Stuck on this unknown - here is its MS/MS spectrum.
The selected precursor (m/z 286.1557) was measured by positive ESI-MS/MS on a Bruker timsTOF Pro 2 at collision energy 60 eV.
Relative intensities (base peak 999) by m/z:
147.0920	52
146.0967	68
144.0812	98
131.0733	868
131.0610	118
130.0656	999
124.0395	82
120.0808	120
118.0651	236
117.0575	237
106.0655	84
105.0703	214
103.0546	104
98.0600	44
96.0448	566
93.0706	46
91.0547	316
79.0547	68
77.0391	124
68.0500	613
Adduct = [M+H]+
Neutral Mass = 285.1477
Precursor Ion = C16H20N3O2+
Fragments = 131.0733 C9H9N+, 130.0656 C9H8N+, 68.0500 C4H6N+
Diagnostic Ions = 91.0547 = benzyl/tropylium; 77.0391 = phenyl
Formula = C16H19N3O2
Rdbe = 9
Groups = amide, aniline nitrogen, benzene ring
Smiles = Cc1nc(C)c(C(=O)N2CCN(C)c3ccccc3C2)o1
